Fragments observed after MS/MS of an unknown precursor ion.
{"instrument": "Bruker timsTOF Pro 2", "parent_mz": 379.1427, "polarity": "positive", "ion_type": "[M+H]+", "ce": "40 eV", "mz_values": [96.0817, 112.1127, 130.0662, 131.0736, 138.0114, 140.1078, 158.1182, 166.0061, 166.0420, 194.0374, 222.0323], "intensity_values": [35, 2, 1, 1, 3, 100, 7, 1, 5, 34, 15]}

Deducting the [M+H]+ adduct from the precursor gives 379.1427 - 1.0073 = 378.1354 Da.
formula_candidates=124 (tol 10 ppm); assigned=C19H23ClN2O4; error=+2.1 ppm; rdbe=9
What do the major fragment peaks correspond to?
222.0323 C11H9ClNO2+, loss of C8H15NO2
194.0374 C10H9ClNO+, loss of C9H15NO3
166.0420 C9H9ClN+, loss of C10H15NO4
158.1182 C8H16NO2+, loss of C11H8ClNO2
140.1078 C8H14NO+, loss of C11H10ClNO3
96.0817 C6H10N+, loss of C13H14ClNO4
Fragment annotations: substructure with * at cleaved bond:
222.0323 *C(=O)C1CCN(c2ccc(Cl)cc2)C1=O
194.0374 *C1CCN(c2ccc(Cl)cc2)C1=O
158.1182 *N1CCCC(CCC(=O)O)C1
96.0817 *CC1CCCN(*)C1
Confirmed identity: 3-{1-[1-(4-chlorophenyl)-2-oxopyrrolidine-3-carbonyl]piperidin-3-yl}propanoic acid, C19H23ClN2O4, O=C(O)CCC1CCCN(C(=O)C2CCN(c3ccc(Cl)cc3)C2=O)C1
